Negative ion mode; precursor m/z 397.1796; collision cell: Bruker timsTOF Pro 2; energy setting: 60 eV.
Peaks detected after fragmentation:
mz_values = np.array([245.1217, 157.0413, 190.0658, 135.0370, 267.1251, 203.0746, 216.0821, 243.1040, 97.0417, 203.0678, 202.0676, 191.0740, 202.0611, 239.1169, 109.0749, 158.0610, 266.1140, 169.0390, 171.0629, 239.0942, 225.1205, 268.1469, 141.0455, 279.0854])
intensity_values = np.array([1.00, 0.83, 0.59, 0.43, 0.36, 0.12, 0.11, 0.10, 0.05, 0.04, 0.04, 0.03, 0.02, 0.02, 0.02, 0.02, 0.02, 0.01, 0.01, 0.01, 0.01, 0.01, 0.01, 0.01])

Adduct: [M-H]-. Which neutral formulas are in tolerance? C20H23FN6O2 (+0.6 ppm), C14H29Cl2FN8 (-1.9 ppm), C18H33Cl2FN2O2 (-8.6 ppm); 93 CHNOPSFCl formulas within 10 ppm. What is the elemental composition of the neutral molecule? C20H23FN6O2. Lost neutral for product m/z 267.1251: C5H7FN2O. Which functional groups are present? amide, benzene ring, aryl fluoride. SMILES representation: Cc1noc(CCCC(=O)Nc2cc(-c3nnc4n3CCCCC4)ccc2F)n1.
